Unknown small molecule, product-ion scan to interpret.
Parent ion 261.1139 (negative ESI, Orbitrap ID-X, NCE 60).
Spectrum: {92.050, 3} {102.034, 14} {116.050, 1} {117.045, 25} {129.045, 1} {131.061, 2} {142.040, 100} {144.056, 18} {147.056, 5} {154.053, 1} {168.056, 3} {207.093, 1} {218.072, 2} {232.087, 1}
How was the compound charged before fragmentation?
[M-H]-
Molecular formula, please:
C16H14N4
SMILES:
c1cncc(C2CC2Nc2ncnc3ccccc23)c1
